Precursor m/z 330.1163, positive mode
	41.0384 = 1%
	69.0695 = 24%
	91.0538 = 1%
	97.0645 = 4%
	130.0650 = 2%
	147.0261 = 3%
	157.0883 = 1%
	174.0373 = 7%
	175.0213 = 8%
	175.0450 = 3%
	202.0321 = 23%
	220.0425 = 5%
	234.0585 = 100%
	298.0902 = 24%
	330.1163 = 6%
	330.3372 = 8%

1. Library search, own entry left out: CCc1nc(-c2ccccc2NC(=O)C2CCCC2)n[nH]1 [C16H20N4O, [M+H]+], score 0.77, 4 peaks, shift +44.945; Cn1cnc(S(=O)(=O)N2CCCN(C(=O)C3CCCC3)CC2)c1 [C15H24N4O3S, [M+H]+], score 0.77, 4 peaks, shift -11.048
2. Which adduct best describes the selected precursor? [M+H]+
3. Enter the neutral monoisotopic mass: 329.1086
4. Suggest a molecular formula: C18H19NO3S
5. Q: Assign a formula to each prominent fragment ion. 298.0902 C17H16NO2S+, 234.0585 C12H12NO2S+, 69.0695 C5H9+
6. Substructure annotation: ester, amide, methoxy, benzene ring, thiophene
7. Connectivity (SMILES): COC(=O)c1cc(-c2ccccc2)sc1NC(=O)C1CCCC1
8. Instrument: Orbitrap ID-X
9. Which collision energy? merged NCE 20/30/60
